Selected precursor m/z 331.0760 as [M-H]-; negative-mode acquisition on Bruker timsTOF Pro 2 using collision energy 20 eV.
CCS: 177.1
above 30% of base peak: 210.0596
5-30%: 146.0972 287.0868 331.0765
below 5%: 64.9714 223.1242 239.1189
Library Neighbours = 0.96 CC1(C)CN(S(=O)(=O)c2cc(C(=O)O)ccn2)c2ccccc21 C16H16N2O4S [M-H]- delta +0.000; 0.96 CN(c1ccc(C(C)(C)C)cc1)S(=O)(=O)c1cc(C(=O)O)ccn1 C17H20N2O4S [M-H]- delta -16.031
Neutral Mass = 332.0831
Candidate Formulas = C16H16N2O4S (+0.6 ppm), C19H13ClN4 (+1.2 ppm), C13H17FN2O5S (-2.8 ppm), C12H15F2N4O3P (-5.1 ppm); 87 CHNOPSFCl formulas within 10 ppm
Formula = C16H16N2O4S
Fragments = 287.0868 C15H15N2O2S-, 210.0596 C10H12NO2S-, 146.0972 C10H12N-
Rdbe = 10
Smiles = CCc1ccc2c(c1)CCN2S(=O)(=O)c1cc(C(=O)O)ccn1
